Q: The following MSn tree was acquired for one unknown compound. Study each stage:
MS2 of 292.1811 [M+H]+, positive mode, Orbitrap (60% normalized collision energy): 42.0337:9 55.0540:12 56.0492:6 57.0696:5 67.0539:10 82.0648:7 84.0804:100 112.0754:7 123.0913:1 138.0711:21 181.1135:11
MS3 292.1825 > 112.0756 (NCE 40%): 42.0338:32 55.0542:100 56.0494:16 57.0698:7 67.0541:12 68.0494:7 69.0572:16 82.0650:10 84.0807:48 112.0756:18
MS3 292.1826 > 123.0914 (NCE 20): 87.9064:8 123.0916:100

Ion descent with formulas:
C16H23FN3O+ -(C10H13FN2)-> C6H10NO+
C16H23FN3O+ -(C9H12FNO)-> C7H11N2+
1. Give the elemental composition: C16H22FN3O
2. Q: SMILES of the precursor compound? CC1(C(=O)N2CCN(c3ccccc3F)CC2)CCNC1
